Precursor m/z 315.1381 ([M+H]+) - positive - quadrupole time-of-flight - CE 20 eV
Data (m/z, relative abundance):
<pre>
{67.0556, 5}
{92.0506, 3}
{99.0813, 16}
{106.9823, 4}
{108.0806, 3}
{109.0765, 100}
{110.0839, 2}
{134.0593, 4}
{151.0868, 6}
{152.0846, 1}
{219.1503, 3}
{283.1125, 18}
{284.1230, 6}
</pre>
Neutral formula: C14H22N2O4S
Assigned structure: COC1(c2noc(CS(=O)(=O)C3CCCC3)n2)CCCC1
